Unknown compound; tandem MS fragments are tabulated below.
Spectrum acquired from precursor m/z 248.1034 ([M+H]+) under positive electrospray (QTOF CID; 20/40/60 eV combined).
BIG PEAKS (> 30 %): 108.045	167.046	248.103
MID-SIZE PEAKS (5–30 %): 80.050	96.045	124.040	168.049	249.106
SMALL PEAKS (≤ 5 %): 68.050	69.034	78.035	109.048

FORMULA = C12H13N3O3
SMILES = Cc1[nH]ccc1C(=O)N1CC2C(=O)NC(=O)C2C1
